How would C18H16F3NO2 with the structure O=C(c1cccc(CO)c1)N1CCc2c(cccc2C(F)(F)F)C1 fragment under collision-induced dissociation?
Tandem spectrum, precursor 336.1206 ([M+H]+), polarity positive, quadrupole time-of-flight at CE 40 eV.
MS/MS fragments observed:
(89.040, 0.289)
(105.034, 0.135)
(107.050, 0.144)
(135.045, 1.000)
(165.052, 0.175)
(185.058, 0.274)
(208.058, 0.191)
(336.122, 0.100)
